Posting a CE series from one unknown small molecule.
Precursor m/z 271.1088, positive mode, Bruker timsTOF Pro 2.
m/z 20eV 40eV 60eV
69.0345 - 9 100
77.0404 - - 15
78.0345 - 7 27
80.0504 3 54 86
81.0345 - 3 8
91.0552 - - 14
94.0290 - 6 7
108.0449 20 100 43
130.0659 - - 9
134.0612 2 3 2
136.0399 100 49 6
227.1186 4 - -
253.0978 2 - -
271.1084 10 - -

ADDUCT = [M+H]+
FRAGMENTS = 136.0399 C7H6NO2+, 108.0449 C6H6NO+, 91.0552 C7H7+, 80.0504 C5H6N+, 78.0345 C5H4N+, 77.0404 C6H5+
FORMULA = C15H14N2O3
SMILES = O=C(Nc1ccc2c(c1)COC2)c1ncoc1C1CC1
